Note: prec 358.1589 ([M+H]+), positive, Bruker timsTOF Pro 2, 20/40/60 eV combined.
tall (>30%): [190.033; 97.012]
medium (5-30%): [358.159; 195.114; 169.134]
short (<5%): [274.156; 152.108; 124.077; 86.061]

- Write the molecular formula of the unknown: C19H23N3O2S
- Give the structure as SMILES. O=C(c1cccn1Cc1cccs1)N1CCC(N2CCCC2=O)CC1
- Putative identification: 1-(1-{1-[(thiophen-2-yl)methyl]-1H-pyrrole-2-carbonyl}piperidin-4-yl)pyrrolidin-2-one
